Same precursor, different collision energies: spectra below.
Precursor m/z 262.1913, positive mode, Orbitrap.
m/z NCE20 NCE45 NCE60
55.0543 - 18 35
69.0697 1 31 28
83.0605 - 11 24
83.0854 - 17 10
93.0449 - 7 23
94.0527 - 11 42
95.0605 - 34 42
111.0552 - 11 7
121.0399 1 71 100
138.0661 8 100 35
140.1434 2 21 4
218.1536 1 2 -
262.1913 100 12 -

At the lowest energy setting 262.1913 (C15H24N3O+) is the base peak; at the highest, 121.0399 (C6H5N2O+) is.
- Adduct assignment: [M+H]+
- Fragment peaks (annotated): 140.1434 C9H18N+, 138.0661 C6H8N3O+, 121.0399 C6H5N2O+, 95.0605 C5H7N2+, 94.0527 C5H6N2+, 93.0449 C5H5N2+, 83.0854 C6H11+, 69.0697 C5H9+
- Which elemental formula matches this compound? C15H23N3O
- Connectivity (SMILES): CCC(NC(=O)Cc1cncnc1)C1CCCCC1
- Chemical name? N-(1-cyclohexylpropyl)-2-(pyrimidin-5-yl)acetamide
